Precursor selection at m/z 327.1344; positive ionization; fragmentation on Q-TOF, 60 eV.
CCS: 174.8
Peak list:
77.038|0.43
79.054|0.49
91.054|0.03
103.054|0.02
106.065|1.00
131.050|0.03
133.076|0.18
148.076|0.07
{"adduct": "[M+H]+", "formula": "C18H18N2O4", "smiles": "Cc1cc(C)nc(C(=O)N2CCOc3ccccc3C2C(=O)O)c1"}
